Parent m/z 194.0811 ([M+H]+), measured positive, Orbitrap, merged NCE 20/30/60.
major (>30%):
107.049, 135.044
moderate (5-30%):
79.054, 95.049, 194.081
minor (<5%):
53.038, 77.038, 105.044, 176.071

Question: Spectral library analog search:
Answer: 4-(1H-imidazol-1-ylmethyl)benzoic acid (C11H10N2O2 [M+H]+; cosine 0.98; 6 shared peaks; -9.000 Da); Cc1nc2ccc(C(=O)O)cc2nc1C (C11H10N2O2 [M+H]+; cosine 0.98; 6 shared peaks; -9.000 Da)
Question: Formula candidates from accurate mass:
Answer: C10H11NO3 (-0.4 ppm), C8H13F2NS (+0.8 ppm), C5H12ClN5O (+4.1 ppm)
Question: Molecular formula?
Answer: C10H11NO3
Question: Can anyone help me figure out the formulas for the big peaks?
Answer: 135.044 C8H7O2+, 107.049 C7H7O+, 95.049 C6H7O+, 79.054 C6H7+, 77.038 C6H5+
Question: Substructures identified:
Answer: carboxylic acid, amide, benzene ring
Question: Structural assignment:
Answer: OC(=O)c1ccc(CNC(C)=O)cc1
Question: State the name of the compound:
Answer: 4-(acetamidomethyl)benzoic acid
